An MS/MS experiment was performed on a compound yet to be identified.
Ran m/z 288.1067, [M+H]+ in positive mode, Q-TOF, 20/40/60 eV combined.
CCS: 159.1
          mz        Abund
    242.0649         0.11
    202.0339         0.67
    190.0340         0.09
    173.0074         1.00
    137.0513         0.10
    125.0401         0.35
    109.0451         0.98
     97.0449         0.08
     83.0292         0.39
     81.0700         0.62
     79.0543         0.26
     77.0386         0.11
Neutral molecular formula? C13H18FNO3S. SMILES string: Cc1ccc(S(=O)(=O)NCCC2CCCO2)c(F)c1.
